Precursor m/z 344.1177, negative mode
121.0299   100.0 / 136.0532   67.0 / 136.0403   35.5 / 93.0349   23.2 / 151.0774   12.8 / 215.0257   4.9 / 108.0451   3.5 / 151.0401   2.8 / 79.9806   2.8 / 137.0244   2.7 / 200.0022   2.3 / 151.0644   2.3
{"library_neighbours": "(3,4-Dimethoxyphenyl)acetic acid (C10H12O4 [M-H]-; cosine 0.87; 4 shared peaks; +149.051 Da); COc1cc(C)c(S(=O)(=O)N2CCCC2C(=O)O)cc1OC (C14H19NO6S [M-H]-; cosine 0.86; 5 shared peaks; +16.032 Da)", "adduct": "[M-H]-", "neutral_mass": "345.1246", "formula": "C15H23NO6S", "fragments": "215.0257 C8H9NO4S-; 151.0774 C9H11O2-; 136.0532 C8H8O2-; 93.0349 C6H5O-", "smiles": "COc1cc(C)c(S(=O)(=O)NC(C(=O)O)C(C)(C)C)cc1OC", "instrument": "Bruker timsTOF Pro 2", "collision_energy": "60 eV", "ccs": "176.7"}
